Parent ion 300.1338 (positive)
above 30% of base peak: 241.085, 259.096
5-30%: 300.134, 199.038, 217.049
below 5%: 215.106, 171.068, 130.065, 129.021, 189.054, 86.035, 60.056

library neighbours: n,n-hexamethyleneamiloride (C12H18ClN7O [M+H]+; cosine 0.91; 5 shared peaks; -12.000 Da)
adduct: [M+H]+
neutral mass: 299.1261
formula: C11H18ClN7O
fragments: 215.106 C9H16ClN4+
name: EIPA
smiles: CCN(c1nc(N)c(C(=O)N=C(N)N)nc1Cl)C(C)C
instrument: Orbitrap ID-X
collision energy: 30% (normalized)
